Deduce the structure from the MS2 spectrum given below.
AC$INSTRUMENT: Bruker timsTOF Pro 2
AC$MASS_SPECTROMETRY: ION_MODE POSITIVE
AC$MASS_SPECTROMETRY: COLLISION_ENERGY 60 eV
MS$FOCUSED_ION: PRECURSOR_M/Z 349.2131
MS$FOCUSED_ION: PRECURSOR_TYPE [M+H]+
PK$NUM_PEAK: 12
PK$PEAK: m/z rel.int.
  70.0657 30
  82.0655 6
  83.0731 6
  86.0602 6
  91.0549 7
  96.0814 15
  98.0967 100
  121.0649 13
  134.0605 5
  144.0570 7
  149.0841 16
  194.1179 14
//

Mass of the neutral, [M+H]+ basis: 349.2131 - 1.0073 = 348.2058 Da
Within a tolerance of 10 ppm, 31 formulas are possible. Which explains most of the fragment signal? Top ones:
C19H28N2O4 +2.6 ppm, 100%
C17H25FN6O -4.5 ppm, 100%
C13H29N6O3P +5.6 ppm, 98%
C12H25FN8O3 +7.1 ppm, 98%
C14H26F2N6O2 -7.8 ppm, 98%
Candidate C19H28N2O4 preferred (+2.6 ppm, RDBE 7); candidates such as C17H25FN6O achieve the same coverage only with more heteroatom kinds.
Product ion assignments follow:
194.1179 C11H16NO2+, loss of C8H13NO2
149.0841 C9H11NO+, loss of C10H18NO3
144.0570 C10H8O+, loss of C9H21N2O3
121.0649 C8H9O+, loss of C11H20N2O3
98.0967 C6H12N+, loss of C13H17NO4
96.0814 C6H10N+, loss of C13H19NO4
70.0657 C4H8N+, loss of C15H21NO4
The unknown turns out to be 1-[2-(3-methoxyphenyl)morpholin-4-yl]-2-[(1-methylpiperidin-4-yl)oxy]ethan-1-one; its formula is C19H28N2O4 and its SMILES is COc1cccc(C2CN(C(=O)COC3CCN(C)CC3)CCO2)c1.
